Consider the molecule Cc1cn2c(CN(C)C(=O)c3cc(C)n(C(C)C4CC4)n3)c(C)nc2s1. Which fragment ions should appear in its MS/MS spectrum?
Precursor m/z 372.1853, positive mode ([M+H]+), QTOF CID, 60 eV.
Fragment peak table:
Major: 165.049 [C8H9N2S+]. Moderate: 109.040 [C5H5N2O+] 153.049 [C7H9N2S+]. Minor: 106.066 [C7H8N+] 122.072 [C6H8N3+] 124.022 125.017 138.038 139.034 [C6H7N2S+] 151.033 [C7H7N2S+] 196.092 [C9H14N3S+].
